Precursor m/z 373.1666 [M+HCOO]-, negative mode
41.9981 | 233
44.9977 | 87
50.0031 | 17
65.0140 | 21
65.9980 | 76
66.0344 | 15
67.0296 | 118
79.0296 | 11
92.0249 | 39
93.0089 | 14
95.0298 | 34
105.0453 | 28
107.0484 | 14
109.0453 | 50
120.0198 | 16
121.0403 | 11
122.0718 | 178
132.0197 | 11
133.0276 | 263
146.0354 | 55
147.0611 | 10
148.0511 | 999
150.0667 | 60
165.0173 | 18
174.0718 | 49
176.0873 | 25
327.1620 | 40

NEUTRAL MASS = 328.1699
FORMULA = C18H21FN4O
FRAGMENTS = 148.0511 C7H6N3O-; 133.0276 C6H3N3O-; 41.9981 CNO-
DIAGNOSTIC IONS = 41.9981 = cyanate
RDBE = 10
SMILES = c1(CC2CCN(C(=O)Nc3cnc(CC)nc3)C2)ccc(F)cc1
INSTRUMENT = Orbitrap ID-X
COLLISION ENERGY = NCE 60%
